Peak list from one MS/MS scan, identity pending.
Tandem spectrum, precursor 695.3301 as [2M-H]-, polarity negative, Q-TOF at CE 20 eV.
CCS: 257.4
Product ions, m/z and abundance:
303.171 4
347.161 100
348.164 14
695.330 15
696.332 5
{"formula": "C18H24N2O5", "smiles": "O=C(O)c1ccc(CNC(=O)C2CC(=O)N(C3CCCCCC3)C2)o1", "name": "5-{[(1-cycloheptyl-5-oxopyrrolidin-3-yl)formamido]methyl}furan-2-carboxylic acid"}
